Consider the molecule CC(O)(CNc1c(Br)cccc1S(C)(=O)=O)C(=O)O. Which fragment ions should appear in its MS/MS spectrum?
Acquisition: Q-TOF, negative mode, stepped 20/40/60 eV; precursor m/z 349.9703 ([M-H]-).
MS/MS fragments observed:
mz,intensity,formula
78.918,362,Br-
78.985,23,CH3O2S-
89.026,45,C3H5O3-
105.022,31,
152.989,37,
168.013,41,C7H6NO2S-
184.948,64,
226.053,42,C10H12NO3S-
232.915,59,
247.938,999,C7H7BrNO2S-
270.046,34,C11H12NO5S-
349.970,391,C11H13BrNO5S-
